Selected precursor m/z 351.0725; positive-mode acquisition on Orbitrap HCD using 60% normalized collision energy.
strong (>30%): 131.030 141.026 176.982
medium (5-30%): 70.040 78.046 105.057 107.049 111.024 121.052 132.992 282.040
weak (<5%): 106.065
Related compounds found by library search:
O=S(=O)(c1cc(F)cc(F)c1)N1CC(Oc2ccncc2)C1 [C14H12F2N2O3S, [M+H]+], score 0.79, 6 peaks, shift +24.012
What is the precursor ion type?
[M+H]+
Provide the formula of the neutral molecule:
C15H12F2N4O2S
Key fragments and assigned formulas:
282.040 C13H10F2NO2S+, 176.982 C6H3F2O2S+, 132.992 C5H3F2S+
Calculate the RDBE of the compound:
11
Inferred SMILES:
O=S(=O)(Nc1ccc(Cn2cncn2)cc1)c1cc(F)cc(F)c1
Known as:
3,5-DIFLUORO-N-{4-[(1H-1,2,4-TRIAZOL-1-YL)METHYL]PHENYL}BENZENE-1-SULFONAMIDE
